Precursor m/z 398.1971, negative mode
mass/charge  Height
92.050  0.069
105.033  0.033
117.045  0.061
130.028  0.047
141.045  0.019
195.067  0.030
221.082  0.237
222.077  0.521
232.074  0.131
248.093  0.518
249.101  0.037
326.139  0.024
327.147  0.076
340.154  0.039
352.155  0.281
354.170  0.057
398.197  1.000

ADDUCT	[M-H]-
FORMULA	C24H25N5O
FRAGMENTS	352.155 C22H18N5-, 248.093 C14H10N5-, 222.077 C12H8N5-
RDBE	15
SMILES	Cc1cc(C)cc(Nc2c(-c3ccc(N4CCOCC4)cc3)nc3cnccn23)c1
NAME	N-(3,5-DIMETHYLPHENYL)-2-[4-(MORPHOLIN-4-YL)PHENYL]IMIDAZO[1,2-A]PYRAZIN-3-AMINE
INSTRUMENT	Orbitrap ID-X, MSn scans merged into one pseudo-MS2
COLLISION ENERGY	merged NCE 20/40/60
